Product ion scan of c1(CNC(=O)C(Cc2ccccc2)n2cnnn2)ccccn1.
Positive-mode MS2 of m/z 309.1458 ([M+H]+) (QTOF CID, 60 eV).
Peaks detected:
major	92.050	103.055
moderate	65.040	77.039	91.055	93.057	120.081	128.050
